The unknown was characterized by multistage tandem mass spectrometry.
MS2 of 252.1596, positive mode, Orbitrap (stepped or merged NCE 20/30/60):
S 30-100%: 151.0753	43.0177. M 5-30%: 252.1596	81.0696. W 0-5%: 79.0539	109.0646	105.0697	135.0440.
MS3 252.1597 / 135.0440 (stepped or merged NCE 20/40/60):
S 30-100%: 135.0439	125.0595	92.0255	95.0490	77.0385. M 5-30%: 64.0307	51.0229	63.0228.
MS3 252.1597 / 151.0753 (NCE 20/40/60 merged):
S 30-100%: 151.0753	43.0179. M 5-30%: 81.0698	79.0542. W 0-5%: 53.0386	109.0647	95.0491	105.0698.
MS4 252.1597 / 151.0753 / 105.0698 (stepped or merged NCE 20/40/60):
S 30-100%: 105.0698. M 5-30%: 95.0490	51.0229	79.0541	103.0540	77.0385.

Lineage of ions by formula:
C14H22NO3+, minus C6H15NO gives C8H7O2+
C14H22NO3+, minus C5H11NO gives C9H11O2+, minus CH2O2 gives C8H9+
Adduct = [M+H]+
Formula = C14H21NO3
Smiles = C1COC(CNC(=O)c2cc(C(C)C)oc2C)C1
